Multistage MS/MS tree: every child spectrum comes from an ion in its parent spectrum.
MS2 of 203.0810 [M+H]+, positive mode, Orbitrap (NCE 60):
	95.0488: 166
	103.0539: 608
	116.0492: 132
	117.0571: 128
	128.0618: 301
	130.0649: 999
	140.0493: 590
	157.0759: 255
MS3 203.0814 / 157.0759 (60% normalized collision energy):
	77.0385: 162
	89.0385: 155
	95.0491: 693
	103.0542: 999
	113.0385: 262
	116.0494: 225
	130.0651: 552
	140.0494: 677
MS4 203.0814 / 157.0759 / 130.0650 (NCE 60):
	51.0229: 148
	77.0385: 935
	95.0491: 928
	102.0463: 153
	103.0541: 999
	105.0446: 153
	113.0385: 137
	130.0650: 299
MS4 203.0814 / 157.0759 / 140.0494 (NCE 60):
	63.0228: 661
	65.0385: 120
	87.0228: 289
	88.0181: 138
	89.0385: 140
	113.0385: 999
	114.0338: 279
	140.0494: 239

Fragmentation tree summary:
C11H11N2O2+, minus CH2O2 gives C10H9N2+, minus CHN gives C9H8N+
C11H11N2O2+, minus CH2O2 gives C10H9N2+, minus H3N gives C10H6N+
FORMULA: C11H10N2O2
SMILES: O=C(O)Cc1cn[nH]c1-c1ccccc1
